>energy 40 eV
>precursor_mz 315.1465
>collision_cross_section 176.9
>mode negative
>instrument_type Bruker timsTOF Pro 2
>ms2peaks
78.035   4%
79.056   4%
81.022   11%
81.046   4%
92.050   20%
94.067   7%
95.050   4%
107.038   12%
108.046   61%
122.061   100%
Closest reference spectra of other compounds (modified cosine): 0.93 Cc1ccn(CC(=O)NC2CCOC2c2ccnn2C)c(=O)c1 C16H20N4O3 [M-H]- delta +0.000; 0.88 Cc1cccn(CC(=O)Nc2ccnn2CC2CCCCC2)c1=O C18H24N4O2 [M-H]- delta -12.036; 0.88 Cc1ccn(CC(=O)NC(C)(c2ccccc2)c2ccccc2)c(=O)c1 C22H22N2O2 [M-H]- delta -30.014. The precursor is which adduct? [M-H]-. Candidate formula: C16H20N4O3. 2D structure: Cc1cccn(CC(=O)NC2CCOC2c2ccnn2C)c1=O.
